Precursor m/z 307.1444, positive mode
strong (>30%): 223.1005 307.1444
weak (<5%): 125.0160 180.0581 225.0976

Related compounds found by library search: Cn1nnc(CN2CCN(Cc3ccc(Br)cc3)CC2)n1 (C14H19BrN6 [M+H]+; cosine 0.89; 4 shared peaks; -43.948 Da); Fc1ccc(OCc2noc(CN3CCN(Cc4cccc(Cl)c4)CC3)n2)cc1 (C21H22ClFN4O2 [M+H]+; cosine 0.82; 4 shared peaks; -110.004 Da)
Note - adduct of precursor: [M+H]+
Elemental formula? C14H19ClN6
List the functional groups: tertiary amine; benzene ring; piperazine; aryl chloride
Compound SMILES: C1CN(Cc2cccc(Cl)c2)CCN1Cc1nnn(C)n1
Instrument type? Bruker timsTOF Pro 2
Energy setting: 20 eV
CCS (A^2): 168.7
